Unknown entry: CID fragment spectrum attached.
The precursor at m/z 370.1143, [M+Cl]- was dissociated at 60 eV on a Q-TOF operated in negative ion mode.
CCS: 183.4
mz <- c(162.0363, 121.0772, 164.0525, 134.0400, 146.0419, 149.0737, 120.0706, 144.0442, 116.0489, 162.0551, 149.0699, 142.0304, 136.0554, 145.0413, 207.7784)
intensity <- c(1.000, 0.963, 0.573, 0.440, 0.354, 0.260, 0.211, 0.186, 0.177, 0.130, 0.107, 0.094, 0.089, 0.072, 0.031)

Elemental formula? C17H19F2N3O2
Name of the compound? 3-(2,3-difluorophenyl)-N-[3-(4-methyl-1H-imidazol-2-yl)oxolan-3-yl]propanamide
Structure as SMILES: Cc1c[nH]c(C2(NC(=O)CCc3cccc(F)c3F)CCOC2)n1
